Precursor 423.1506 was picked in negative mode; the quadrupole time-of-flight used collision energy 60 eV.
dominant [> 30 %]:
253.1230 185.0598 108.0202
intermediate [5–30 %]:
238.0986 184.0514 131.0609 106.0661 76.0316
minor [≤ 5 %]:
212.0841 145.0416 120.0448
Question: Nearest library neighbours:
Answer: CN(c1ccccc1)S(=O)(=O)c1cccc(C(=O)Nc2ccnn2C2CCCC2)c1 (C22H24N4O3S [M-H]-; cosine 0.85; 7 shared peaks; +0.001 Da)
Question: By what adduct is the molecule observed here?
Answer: [M-H]-
Question: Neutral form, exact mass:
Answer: 424.1569
Question: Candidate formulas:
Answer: C16H30Cl2N6OS (0.0 ppm), C19H31ClFO5P (-0.7 ppm), C16H29ClF4N2O2S (+1.0 ppm), C13H26FN8O3PS (+2.0 ppm), C22H24N4O3S (+2.3 ppm); 191 CHNOPSFCl formulas within 10 ppm
Question: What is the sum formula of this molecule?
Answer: C22H24N4O3S
Question: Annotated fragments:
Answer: 238.0986 C14H12N3O-; 184.0514 C10H6N3O-; 131.0609 C8H7N2-; 108.0202 C4H2N3O-; 106.0661 C7H8N-; 76.0316 C6H4-
Question: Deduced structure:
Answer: CC(C1CC1)n1nccc1NC(=O)c1cccc(S(=O)(=O)N(C)c2ccccc2)c1
